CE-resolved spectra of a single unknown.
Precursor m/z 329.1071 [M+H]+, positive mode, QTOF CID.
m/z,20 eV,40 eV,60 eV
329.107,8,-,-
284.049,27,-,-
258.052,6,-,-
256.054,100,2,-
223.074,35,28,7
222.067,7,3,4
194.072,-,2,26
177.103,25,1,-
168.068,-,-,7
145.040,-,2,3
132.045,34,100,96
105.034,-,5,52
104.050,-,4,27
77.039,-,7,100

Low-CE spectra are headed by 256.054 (C13H10N3OS+); high-CE spectra are headed by 77.039 (C6H5+).
Give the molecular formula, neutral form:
C16H16N4O2S
Predicted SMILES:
N(C)(C)C(=O)c1ccccc1NCc1nc(-c2cccs2)no1
